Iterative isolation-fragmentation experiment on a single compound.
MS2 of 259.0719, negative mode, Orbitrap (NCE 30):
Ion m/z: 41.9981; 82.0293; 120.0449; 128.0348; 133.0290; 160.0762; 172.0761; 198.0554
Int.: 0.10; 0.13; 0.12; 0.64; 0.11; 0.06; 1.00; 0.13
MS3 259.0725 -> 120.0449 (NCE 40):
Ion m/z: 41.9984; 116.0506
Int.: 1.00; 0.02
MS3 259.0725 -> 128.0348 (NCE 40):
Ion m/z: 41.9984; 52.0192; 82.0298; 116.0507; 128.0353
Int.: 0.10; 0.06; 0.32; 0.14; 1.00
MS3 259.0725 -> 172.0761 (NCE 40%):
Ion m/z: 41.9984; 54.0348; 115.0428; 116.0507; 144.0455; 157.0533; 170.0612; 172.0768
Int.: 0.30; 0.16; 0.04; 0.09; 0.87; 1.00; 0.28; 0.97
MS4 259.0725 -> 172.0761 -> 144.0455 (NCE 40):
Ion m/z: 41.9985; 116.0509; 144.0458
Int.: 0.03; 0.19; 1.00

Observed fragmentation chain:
C13H11N2O4- -(C6H5NO3)-> C7H6NO-
C13H11N2O4- -(C8H5NO)-> C5H6NO3-
C13H11N2O4- -(C2HNO3)-> C11H10NO- -(C2H4)-> C9H6NO-
The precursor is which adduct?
[M-H]-
Which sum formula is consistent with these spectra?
C13H12N2O4
Tentative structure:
O=C1CCC(N2C(=O)c3ccccc3C2O)C(=O)N1
